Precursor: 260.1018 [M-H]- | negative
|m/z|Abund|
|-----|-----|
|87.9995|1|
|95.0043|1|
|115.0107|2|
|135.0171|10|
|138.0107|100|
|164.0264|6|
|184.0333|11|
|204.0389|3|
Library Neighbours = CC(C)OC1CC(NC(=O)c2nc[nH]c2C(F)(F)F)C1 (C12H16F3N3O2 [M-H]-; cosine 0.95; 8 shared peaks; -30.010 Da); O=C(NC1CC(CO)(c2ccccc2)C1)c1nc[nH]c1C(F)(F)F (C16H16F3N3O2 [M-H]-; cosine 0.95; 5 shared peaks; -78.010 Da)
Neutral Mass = 261.1089
Formula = C11H14F3N3O
Name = N-(2,2-dimethylcyclobutyl)-5-(trifluoromethyl)-1H-imidazole-4-carboxamide
Smiles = N(C(=O)c1nc[nH]c1C(F)(F)F)C1CCC1(C)C
Instrument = Bruker timsTOF Pro 2
Collision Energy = 40 eV
Ccs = 157.0
